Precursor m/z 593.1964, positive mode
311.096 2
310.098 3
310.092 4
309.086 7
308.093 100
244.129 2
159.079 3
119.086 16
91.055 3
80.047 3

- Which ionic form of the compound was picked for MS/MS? [2M+Na]+
- Mass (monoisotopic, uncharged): 285.1035
- Neutral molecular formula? C13H19NO4S
- Fragment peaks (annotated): 308.093 C13H19NNaO4S+, 119.086 C9H11+, 80.047 C3H7NNa+
- Informative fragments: 91.055 = benzyl/tropylium
- SMILES: CCc1ccc(CS(=O)(=O)N(C)C(C)C(=O)O)cc1
- Instrument: Bruker timsTOF Pro 2
- Energy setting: stepped 20/40/60 eV
- Collision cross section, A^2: 238.9
